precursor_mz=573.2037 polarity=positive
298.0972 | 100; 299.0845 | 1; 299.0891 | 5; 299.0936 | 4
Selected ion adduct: [2M+Na]+
Composition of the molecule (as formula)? C14H14FN3O2
Q: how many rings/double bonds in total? 9
Instrument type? Bruker timsTOF Pro 2
CE: 20 eV
Collision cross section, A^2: 225.5
